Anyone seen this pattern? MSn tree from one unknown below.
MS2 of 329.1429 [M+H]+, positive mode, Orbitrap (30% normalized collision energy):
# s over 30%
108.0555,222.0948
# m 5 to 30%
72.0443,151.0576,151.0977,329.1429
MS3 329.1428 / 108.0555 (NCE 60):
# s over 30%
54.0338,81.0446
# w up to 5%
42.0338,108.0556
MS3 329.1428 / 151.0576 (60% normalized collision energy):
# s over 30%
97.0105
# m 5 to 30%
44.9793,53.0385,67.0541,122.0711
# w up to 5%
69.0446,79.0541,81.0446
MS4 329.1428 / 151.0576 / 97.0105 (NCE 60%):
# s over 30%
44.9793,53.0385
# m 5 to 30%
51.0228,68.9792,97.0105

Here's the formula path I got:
C17H21N4OS+, minus C12H15NOS gives C5H6N3+
C17H21N4OS+, minus C8H10N4O gives C9H11S+, minus C4H6 gives C5H5S+
Best-fit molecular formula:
C17H20N4OS
Elucidated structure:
c12ccnn1ccn2CCNC(=O)C1(c2cccs2)CCCC1
